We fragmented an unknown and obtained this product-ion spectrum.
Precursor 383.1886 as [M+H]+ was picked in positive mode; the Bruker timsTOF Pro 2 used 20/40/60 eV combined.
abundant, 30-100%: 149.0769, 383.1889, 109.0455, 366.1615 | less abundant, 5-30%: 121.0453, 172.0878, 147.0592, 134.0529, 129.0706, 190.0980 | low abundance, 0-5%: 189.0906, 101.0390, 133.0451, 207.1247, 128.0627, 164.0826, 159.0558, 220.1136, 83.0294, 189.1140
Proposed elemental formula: C21H23FN4O2. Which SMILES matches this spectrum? NC(=O)c1cccnc1N1CCN(C(=O)C2(c3cccc(F)c3)CCC2)CC1.
